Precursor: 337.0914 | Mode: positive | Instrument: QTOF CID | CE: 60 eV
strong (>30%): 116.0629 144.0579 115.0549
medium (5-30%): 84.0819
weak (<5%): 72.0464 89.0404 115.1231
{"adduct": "[M+H]+", "formula": "C16H21BrN2O", "groups": "amide; secondary amine; benzene ring; pyrrolidine; aryl bromide", "smiles": "CNCC1CCN(C(=O)C2CC2c2ccc(Br)cc2)C1", "name": "({1-[2-(4-bromophenyl)cyclopropanecarbonyl]pyrrolidin-3-yl}methyl)(methyl)amine"}
